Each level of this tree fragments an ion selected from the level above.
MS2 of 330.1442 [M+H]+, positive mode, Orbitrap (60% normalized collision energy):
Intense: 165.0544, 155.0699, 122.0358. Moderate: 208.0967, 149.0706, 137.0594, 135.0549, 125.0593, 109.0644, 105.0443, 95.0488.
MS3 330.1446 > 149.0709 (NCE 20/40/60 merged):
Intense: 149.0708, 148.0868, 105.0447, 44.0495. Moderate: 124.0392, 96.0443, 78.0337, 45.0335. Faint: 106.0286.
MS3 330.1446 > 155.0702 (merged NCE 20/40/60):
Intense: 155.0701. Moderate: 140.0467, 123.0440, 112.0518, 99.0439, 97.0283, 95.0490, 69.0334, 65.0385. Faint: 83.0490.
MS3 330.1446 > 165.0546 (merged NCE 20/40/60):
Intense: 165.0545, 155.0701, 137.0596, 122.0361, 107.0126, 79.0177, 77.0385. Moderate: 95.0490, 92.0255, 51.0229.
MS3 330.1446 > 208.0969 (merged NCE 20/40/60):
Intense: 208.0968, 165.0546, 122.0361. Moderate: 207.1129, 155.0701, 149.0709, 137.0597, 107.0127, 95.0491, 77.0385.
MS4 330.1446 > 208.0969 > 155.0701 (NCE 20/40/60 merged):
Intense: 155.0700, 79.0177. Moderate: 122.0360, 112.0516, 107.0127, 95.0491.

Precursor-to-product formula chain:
C17H20N3O4+ -(C9H11NO3)-> C8H9N2O+
C17H20N3O4+ -(C8H11N3O)-> C9H9O3+
C17H20N3O4+ -(C6H6N2O)-> C11H14NO3+ -(C3H3N)-> C8H11O3+
1. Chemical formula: C17H19N3O4
2. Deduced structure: COc1cc(OC)cc(C(=O)NCCNC(=O)c2ccccn2)c1
